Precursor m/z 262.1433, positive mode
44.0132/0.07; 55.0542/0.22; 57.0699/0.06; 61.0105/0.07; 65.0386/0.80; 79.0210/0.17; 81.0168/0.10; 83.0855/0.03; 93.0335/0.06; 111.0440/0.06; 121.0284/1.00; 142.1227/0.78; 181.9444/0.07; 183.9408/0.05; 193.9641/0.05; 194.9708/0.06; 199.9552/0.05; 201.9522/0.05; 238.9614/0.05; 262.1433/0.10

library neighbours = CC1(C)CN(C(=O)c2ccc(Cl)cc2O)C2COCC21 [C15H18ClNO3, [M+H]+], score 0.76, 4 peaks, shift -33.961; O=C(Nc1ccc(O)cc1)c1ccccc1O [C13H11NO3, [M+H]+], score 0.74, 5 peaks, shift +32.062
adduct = [M+H-H2O]+
formula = C15H21NO4
class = Benzoic acids and derivatives
smiles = O=C(O)CCCCCCCNC(=O)c1ccccc1O
name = Salcaprozic acid
instrument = Orbitrap ID-X, MSn scans merged into one pseudo-MS2
collision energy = NCE 15/20/40/60 merged
